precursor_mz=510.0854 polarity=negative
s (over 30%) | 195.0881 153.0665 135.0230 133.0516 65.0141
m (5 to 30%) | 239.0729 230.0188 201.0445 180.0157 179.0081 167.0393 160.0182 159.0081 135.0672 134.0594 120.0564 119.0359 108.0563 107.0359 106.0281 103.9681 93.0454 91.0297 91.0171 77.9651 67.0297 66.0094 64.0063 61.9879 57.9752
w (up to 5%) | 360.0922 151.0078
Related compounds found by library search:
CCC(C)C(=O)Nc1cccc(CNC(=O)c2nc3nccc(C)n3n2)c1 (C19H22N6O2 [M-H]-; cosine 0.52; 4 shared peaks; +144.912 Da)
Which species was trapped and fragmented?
[M+Cl]-
State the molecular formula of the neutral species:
C18H23F2N5O4S2
For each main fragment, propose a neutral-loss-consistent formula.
135.0230 C3H7N2O2S-; 103.9681 CN2O2S-; 77.9651 NO2S-; 57.9752 CNS-
Hydrogen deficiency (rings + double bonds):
9
Predicted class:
Organosulfur compounds > Thioethers > Aryl thioethers
Which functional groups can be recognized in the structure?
alcohol; sulfonamide; thioether; benzene ring; pyrimidine; aryl fluoride
Candidate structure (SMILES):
CC(Nc1cc(NS(=O)(=O)N2CCC2)nc(SCc2cccc(F)c2F)n1)C(O)CO
Which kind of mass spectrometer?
Orbitrap ID-X
Energy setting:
NCE 60
